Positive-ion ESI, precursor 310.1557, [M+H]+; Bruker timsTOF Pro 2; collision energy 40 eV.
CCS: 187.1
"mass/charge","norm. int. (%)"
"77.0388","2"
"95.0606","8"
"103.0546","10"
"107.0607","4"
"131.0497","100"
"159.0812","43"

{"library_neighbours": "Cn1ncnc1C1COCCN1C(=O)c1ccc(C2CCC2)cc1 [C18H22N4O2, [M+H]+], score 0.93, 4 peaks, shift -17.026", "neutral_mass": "309.1477", "formula": "C18H19N3O2", "fragments": "159.0812 C11H11O+; 131.0497 C9H7O+; 107.0607 C6H7N2+; 103.0546 C8H7+; 95.0606 C5H7N2+", "rdbe": "11", "smiles": "O=C(CNC(=O)c1ccc(C2CCC2)cc1)Nc1cccnc1"}
